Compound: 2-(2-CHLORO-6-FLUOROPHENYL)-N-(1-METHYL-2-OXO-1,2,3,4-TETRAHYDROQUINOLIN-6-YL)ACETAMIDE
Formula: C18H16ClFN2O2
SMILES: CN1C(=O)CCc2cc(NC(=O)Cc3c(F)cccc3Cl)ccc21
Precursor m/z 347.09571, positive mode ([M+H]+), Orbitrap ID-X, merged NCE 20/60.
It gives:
S > 30 %:
143.00570 / 347.09535
M 5–30 %:
135.09152 / 162.07864 / 176.09447 / 177.10222
W ≤ 5 %:
121.07580 / 134.08367
